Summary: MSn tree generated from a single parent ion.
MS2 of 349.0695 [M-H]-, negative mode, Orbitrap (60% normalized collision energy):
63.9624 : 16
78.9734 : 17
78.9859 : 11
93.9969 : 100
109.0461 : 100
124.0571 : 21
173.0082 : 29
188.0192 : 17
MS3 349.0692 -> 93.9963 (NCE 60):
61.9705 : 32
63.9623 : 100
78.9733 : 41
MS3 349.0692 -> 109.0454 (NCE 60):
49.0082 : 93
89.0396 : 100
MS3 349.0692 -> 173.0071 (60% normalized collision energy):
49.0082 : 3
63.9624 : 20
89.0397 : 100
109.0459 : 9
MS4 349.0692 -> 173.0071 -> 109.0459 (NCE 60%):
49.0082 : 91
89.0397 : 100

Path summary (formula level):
C13H18FN2O4S2- -(C12H14FNO2S)-> CH4NO2S-
C13H18FN2O4S2- -(C6H12N2O4S2)-> C7H6F-
{"formula": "C13H19FN2O4S2", "smiles": "Cc1ccc(S(=O)(=O)N2CCCC(NS(C)(=O)=O)C2)cc1F"}
